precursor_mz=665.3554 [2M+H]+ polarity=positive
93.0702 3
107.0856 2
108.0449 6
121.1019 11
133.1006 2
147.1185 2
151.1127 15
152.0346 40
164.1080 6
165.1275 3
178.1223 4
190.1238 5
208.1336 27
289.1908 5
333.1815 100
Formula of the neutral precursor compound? C18H24N2O4. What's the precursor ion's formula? C36H49N4O8+. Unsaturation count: 8. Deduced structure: Cn1c(C(=O)O)ccc1C(=O)N1CC2(CCOCC2)C2CCCC21. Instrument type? Bruker timsTOF Pro 2. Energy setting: 60 eV. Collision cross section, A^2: 253.1.
